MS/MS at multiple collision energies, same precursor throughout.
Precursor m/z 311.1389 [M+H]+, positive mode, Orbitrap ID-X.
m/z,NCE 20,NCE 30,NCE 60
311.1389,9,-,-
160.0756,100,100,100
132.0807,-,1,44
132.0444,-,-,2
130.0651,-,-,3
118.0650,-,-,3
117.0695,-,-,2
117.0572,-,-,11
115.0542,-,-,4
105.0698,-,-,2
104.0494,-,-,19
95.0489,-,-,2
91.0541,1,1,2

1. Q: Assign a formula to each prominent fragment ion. 160.0756 C10H10NO+, 132.0807 C9H10N+, 117.0572 C8H7N+, 104.0494 C7H6N+
2. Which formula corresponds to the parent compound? C18H18N2O3
3. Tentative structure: O=C(COc1ccccc1)NC1CC(=O)N(c2ccccc2)C1
